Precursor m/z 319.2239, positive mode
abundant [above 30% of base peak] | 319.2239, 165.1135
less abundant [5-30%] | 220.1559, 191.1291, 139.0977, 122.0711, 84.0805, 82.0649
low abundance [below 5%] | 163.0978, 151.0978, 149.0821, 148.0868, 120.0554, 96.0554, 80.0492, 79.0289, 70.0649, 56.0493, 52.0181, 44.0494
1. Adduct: [M+H]+
2. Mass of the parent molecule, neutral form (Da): 318.2168
3. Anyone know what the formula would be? C16H26N6O
4. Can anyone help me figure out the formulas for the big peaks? 220.1559 C11H18N5+, 191.1291 C10H15N4+, 165.1135 C8H13N4+, 139.0977 C6H11N4+, 122.0711 C6H8N3+, 84.0805 C5H10N+, 82.0649 C5H8N+, 44.0494 C2H6N+
5. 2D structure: CN(C)c1ccc(N2CCN(CC(=O)N3CCCC3)CC2)nn1
6. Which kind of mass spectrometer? Orbitrap ID-X, MSn scans merged into one pseudo-MS2
7. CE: NCE 20/40/45/60 merged
